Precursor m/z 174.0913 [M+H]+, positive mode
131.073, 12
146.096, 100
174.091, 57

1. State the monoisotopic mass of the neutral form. 173.0841
2. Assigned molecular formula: C11H11NO
3. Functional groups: aldehyde; benzene ring; indole
4. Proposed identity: 1,7-dimethyl-1H-indole-3-carbaldehyde
5. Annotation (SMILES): c1(C=O)cn(C)c2c(C)cccc12
6. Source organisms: Lyngbya majuscula
7. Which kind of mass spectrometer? Orbitrap ID-X
8. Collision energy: NCE 20%
